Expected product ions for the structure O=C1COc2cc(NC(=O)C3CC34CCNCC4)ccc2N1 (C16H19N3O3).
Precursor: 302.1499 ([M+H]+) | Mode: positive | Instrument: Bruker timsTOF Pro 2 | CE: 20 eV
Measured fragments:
109.065:10 110.097:4 138.092:61 273.124:45 302.151:100
CCS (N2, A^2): 179.3
